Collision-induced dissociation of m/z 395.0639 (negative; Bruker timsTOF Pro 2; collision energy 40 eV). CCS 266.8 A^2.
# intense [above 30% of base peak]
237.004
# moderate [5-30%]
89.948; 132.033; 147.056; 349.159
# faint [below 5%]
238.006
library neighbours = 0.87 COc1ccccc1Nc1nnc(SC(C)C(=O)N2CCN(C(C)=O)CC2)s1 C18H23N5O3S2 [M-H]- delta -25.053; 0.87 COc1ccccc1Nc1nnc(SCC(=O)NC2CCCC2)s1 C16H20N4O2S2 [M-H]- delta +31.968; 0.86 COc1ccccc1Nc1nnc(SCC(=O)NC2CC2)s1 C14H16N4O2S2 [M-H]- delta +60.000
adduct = [M-H]-
neutral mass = 396.0715
formula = C19H16N4O2S2
name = N-(3-methoxyphenyl)-5-{[(5-phenyl-1,3-oxazol-2-yl)methyl]sulfanyl}-1,3,4-thiadiazol-2-amine
smiles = COc1cccc(Nc2nnc(SCc3ncc(-c4ccccc4)o3)s2)c1
